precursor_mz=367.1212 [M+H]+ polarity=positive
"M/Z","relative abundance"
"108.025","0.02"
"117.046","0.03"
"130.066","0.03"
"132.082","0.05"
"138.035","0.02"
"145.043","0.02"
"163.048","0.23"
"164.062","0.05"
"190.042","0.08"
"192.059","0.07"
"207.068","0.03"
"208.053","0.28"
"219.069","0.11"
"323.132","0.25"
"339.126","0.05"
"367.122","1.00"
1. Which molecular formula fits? C19H15FN4O3
2. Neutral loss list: CO2 (carbon dioxide) to 323.132
3. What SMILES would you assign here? O=C(O)C1Cc2ccccc2CN1C(=O)c1ccc(-n2cncn2)c(F)c1
4. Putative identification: 2-[3-fluoro-4-(1H-1,2,4-triazol-1-yl)benzoyl]-1,2,3,4-tetrahydroisoquinoline-3-carboxylic acid
5. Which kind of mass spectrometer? Bruker timsTOF Pro 2
6. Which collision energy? stepped 20/40/60 eV
7. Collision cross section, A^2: 196.5
